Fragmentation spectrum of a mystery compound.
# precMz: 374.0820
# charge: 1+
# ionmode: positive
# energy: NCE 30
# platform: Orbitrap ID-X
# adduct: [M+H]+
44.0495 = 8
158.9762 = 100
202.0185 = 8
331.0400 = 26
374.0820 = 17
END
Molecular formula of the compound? C19H17Cl2N3O. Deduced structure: CN1CC(c2nc3ccccc3n2Cc2ccc(Cl)c(Cl)c2)CC1=O.
